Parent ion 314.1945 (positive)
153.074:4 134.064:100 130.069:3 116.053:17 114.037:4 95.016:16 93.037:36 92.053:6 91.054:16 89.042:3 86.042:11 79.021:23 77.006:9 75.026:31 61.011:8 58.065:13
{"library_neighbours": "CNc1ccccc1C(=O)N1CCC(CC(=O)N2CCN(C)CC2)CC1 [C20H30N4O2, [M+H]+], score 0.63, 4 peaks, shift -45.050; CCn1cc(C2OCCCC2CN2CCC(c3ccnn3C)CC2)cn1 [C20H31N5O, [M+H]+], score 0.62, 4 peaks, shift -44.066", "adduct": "[M+H]+", "neutral_mass": "313.1862", "formula": "C19H27NOSi", "smiles": "CC(C)(C)[Si](OCCCN)(c1ccccc1)c1ccccc1", "instrument": "Orbitrap ID-X", "collision_energy": "60% (normalized)"}
